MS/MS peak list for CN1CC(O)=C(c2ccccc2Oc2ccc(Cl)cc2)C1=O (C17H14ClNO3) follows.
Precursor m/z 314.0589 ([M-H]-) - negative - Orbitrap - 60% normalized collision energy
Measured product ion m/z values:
MAJOR, over 30%: 126.995	243.022 | MODERATE, 5 to 30%: 254.038 | MINOR, up to 5%: 256.053	93.034	204.066	241.030	133.029
